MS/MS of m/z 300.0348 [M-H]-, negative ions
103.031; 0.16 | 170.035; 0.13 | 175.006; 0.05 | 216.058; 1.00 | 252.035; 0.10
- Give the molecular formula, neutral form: C15H9ClFN3O
- Annotate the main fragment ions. 170.035 C9H4N3O-
- Compound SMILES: c1(Cl)cccc(F)c1C=Cc1nc2cnccc2c(=O)[nH]1
- Assigned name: 2-[2-(2-chloro-6-fluorophenyl)ethenyl]-3H,4H-pyrido[3,4-d]pyrimidin-4-one
- Instrument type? Bruker timsTOF Pro 2
- Energy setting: 60 eV
- Collision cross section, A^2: 168.5
